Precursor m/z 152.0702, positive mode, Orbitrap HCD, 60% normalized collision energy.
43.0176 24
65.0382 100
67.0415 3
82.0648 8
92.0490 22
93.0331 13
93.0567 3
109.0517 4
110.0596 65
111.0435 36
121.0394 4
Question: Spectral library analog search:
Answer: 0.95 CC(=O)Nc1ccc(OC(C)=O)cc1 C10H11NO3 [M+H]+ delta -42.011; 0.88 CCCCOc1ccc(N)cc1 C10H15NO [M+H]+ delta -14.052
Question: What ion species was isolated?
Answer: [M+H]+
Question: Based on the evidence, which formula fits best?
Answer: C8H9NO2
Question: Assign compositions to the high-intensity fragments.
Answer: 110.0596 C6H8NO+, 109.0517 C6H7NO+, 93.0567 C6H7N+, 93.0331 C6H5O+, 92.0490 C6H6N+, 82.0648 C5H8N+, 65.0382 C5H5+, 43.0176 C2H3O+
Question: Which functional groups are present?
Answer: amide; phenol; benzene ring
Question: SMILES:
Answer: CC(=O)Nc1cccc(O)c1
Question: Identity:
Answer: 3-Acetamidophenol
